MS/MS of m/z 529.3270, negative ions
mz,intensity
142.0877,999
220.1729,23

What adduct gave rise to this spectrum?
[2M-H]-
Monoisotopic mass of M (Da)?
265.1678
What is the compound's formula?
C15H23NO3
Propose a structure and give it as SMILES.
O=C(O)CC1CCCCN1C(=O)CC1=CCCCC1
Instrument:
Bruker timsTOF Pro 2
Energy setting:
60 eV
CCS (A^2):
234.1
